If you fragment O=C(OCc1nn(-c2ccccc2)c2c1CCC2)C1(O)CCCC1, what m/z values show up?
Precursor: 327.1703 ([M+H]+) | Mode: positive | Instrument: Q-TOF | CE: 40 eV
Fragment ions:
below 5%	182.0848 [C12H10N2+] / 169.0787 [C11H9N2+] / 130.0658 / 117.0577 / 104.0499 [C7H6N+] / 77.0386 [C6H5+]
5-30%	170.0972 / 157.0889 / 156.0816
above 30% of base peak	197.1084 [C13H13N2+]
